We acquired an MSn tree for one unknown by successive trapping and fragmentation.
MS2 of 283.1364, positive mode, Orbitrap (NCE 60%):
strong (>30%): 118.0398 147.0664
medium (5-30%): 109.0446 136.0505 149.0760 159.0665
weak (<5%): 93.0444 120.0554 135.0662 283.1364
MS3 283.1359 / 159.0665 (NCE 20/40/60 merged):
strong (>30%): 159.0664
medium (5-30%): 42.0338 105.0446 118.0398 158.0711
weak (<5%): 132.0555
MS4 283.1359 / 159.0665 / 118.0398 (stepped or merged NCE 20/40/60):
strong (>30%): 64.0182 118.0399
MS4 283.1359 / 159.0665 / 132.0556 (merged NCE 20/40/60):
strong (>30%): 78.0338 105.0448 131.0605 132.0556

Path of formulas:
C16H16FN4+, minus C8H9F gives C8H7N4+, minus C2H3N gives C6H4N3+
C16H16FN4+, minus C8H9F gives C8H7N4+, minus CHN gives C7H6N3+
- What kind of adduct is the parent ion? [M+H]+
- Best-fit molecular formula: C16H15FN4
- Candidate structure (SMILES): c1cc2c(N3CCC(c4ccccc4F)C3)ncnc2[nH]1
